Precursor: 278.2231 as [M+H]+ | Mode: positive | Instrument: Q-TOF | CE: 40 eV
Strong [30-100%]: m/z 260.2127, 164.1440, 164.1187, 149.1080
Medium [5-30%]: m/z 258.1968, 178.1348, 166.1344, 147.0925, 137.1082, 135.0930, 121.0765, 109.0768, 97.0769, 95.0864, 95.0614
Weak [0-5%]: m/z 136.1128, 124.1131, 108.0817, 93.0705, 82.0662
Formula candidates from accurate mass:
C16H27N3O (+1.5 ppm), C13H28FN3O2 (-2.6 ppm), C14H32NO2P (-4.5 ppm), C15H32ClNO (-5.1 ppm), C9H24FN9 (+7.0 ppm)
Formula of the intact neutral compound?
C16H27N3O
Which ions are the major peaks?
260.2127 C16H26N3+, 178.1348 C10H16N3+, 166.1344 C9H16N3+, 164.1440 C11H18N+, 164.1187 C9H14N3+, 149.1080 C9H13N2+, 135.0930 C8H11N2+, 95.0614 C5H7N2+
Precursor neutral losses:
H2O (water) to 260.2127
Inferred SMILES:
Cc1cc(C2CCCN(CC3(O)CCCCC3)C2)n[nH]1
